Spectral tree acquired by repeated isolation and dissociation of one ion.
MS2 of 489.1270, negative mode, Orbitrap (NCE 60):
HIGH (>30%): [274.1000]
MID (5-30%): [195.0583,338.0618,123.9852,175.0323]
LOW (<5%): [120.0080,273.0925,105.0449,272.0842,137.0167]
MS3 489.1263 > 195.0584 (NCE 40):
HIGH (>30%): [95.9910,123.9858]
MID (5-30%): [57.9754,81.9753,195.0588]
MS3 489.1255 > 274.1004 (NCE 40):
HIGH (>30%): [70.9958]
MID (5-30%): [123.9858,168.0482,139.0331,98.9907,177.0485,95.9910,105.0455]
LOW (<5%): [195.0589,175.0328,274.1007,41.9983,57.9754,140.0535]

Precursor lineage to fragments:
C22H25N4O5S2- -(C13H14N2O4S)-> C9H11N2OS-
C22H25N4O5S2- -(C8H9NO4S)-> C14H16N3OS-
Which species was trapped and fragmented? [M-H]-. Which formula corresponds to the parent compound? C22H26N4O5S2. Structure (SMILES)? n1c(-c2cc(S(=O)(=O)Nc3ccc(OC)cc3OC)cn2C)sc(C(=O)N2CCCC2)c1C.
